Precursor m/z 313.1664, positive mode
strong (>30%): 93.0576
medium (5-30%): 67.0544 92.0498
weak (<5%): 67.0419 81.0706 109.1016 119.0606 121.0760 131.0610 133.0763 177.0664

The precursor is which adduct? [M+H]+. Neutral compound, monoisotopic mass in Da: 312.1586. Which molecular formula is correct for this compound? C17H20N4O2. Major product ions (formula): 109.1016 C8H13+; 93.0576 C6H7N+; 92.0498 C6H6N+; 67.0544 C5H7+. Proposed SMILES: C12CCC(C1)C(COC(=O)c1cn(Cc3cccnc3)nn1)C2. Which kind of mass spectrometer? Bruker timsTOF Pro 2. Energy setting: 40 eV. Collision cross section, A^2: 195.7.
